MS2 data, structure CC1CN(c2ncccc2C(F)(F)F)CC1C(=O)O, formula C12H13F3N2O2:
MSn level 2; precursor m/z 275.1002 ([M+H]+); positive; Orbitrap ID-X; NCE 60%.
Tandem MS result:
41.0385	6	C3H5+
55.0540	17	C4H7+
65.0383	19	C5H5+
67.0539	100	C5H7+
83.0489	9	C5H7O+
95.0488	18	C6H7O+
126.0347	9
128.0303	38	C6H4F2N+
144.0254	7
146.0210	16	C6H3F3N+
157.0106	6
169.0759	19	C11H9N2+
175.0477	6	C7H6F3N2+
189.0821	19	C11H10FN2+
197.0708	13
199.0665	6
217.0772	7	C12H10FN2O+
221.0522	11	C11H7F2N2O+
237.0834	21	C12H11F2N2O+
239.0789	6	C12H10F3N2+
